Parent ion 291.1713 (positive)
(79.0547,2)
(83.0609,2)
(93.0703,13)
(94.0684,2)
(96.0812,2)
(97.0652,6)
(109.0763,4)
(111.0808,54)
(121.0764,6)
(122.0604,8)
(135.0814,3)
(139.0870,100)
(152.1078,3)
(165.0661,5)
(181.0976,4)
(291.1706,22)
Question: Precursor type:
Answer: [M+H]+
Question: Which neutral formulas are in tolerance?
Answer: C9H22N8OS (+1.0 ppm), C16H22N2O3 (+3.4 ppm), C11H20F2N6O (-9.1 ppm), C16H25ClF2 (+9.4 ppm); 16 CHNOPSFCl formulas within 10 ppm
Question: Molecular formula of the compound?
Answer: C16H22N2O3
Question: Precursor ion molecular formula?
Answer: C16H23N2O3+
Question: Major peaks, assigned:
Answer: 139.0870 C7H11N2O+; 122.0604 C7H8NO+; 111.0808 C7H11O+; 97.0652 C6H9O+; 93.0703 C7H9+
Question: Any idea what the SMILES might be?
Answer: C=CC1OCCC1c1noc(CC2CCC3(CCC3)O2)n1
Question: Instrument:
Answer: Bruker timsTOF Pro 2
Question: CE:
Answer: 20 eV
